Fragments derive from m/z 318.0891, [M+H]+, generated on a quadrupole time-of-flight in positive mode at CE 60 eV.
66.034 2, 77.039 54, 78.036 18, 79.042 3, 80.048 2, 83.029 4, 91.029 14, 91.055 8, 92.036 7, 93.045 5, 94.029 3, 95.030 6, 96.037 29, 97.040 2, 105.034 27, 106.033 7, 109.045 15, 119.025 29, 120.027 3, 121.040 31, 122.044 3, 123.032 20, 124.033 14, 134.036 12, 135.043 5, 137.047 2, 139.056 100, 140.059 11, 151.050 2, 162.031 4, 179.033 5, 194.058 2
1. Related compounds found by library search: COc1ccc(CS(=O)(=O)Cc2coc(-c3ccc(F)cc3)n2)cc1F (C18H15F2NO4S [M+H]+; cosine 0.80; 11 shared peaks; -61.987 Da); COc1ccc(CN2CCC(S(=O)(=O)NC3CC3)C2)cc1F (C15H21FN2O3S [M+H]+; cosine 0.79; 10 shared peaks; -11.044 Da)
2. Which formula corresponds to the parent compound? C15H12FN3O4
3. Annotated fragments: 139.056 C8H8FO+; 109.045 C7H6F+; 105.034 C7H5O+; 96.037 C6H5F+; 95.030 C6H4F+; 91.055 C7H7+; 83.029 C5H4F+; 77.039 C6H5+
4. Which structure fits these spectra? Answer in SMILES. COc1ccc(COC(=O)c2ccc3n[nH]c(=O)n3c2)cc1F
